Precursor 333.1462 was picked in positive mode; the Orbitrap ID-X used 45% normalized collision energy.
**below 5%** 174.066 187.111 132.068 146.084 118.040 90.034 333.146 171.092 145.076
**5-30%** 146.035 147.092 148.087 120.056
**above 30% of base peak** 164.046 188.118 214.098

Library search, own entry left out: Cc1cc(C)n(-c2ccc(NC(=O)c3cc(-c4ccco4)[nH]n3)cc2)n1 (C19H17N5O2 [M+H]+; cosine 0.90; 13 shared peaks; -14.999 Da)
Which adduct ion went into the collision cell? [M+H]+
Molecular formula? C18H16N6O
Which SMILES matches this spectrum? Cc1cc(C)n(-c2ccc(NC(=O)c3[nH]nc4ncccc34)cc2)n1
